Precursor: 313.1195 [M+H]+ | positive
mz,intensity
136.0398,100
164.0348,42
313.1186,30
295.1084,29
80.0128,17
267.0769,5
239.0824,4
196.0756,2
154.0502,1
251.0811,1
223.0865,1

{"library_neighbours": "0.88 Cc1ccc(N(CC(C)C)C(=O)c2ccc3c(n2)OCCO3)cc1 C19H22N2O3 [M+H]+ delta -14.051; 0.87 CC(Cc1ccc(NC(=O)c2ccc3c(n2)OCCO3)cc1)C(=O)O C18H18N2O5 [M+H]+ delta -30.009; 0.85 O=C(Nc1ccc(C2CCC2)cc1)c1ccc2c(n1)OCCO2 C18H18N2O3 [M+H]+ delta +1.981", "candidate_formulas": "C17H16N2O4 (+3.9 ppm), C13H20F3O3P (+6.4 ppm), C7H18Cl2N10 (+9.4 ppm); 51 CHNOPSFCl formulas within 10 ppm", "formula": "C17H16N2O4", "precursor_ion": "C17H17N2O4+", "fragments": "295.1084 C17H15N2O3+; 164.0348 C8H6NO3+; 136.0398 C7H6NO2+", "smiles": "O=C(Nc1cccc2c1OCCC2)c1ccc2c(n1)OCCO2", "instrument": "Bruker timsTOF Pro 2", "collision_energy": "stepped 20/40/60 eV", "ccs": "171.1"}
